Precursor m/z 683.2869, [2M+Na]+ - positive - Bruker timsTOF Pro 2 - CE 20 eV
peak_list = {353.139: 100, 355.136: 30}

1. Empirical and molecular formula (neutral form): C19H23ClN2O
